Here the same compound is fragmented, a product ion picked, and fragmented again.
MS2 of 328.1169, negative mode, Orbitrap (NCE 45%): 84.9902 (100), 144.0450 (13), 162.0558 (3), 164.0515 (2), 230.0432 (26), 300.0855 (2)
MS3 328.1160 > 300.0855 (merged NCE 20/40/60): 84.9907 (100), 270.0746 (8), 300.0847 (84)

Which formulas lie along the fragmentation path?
C16H17F3NO3- -(C2H4)-> C14H13F3NO3-
1. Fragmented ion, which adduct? [M-H]-
2. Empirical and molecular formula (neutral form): C16H18F3NO3
3. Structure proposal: O=C(NC1CCC12CCOCC2)c1cccc(OC(F)(F)F)c1
